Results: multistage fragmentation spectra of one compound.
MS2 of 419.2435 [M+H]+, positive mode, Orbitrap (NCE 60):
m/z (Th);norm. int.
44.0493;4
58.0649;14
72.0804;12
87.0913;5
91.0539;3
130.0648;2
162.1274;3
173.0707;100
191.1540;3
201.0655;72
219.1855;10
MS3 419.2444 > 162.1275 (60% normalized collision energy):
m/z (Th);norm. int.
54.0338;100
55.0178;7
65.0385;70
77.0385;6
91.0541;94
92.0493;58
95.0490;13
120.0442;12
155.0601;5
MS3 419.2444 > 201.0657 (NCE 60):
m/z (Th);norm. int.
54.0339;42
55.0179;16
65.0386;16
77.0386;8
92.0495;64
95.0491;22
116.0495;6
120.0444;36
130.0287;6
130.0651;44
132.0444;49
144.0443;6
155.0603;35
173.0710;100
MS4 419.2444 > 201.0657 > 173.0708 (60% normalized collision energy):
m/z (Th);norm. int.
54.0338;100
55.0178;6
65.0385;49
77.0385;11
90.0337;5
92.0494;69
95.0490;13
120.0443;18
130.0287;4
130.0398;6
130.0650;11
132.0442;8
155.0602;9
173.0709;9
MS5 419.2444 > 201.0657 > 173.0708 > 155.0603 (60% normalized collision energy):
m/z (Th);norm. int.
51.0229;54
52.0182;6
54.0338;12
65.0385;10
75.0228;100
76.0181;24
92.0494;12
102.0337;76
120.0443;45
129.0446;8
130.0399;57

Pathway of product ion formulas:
C25H31N4O2+ -(C14H15N3O2)-> C11H16N+
C25H31N4O2+ -(C14H22N2)-> C11H9N2O2+ -(CO)-> C10H9N2O+ -(H2O)-> C10H7N2+
Q: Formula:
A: C25H30N4O2
Q: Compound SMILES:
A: n1c(CCC(=O)N2CCCN(CCCc3ccccc3)CC2)[nH]c(=O)c2ccccc12
